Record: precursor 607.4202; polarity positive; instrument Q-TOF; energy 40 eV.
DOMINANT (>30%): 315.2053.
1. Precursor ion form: [2M+Na]+
2. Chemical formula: C17H28N2O2
